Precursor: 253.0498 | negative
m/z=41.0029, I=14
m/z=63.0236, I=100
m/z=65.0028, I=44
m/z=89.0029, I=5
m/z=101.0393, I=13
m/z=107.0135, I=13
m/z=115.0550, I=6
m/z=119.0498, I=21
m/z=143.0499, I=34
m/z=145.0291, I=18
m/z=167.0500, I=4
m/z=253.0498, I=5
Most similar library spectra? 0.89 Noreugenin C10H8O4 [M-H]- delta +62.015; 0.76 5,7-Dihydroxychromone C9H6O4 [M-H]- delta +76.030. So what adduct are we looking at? [M-H]-. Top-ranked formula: C15H10O4. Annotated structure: O=c1cc(-c2ccccc2)oc2cc(O)cc(O)c12. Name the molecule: chrysin. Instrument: Orbitrap ID-X. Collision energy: 60% (normalized).
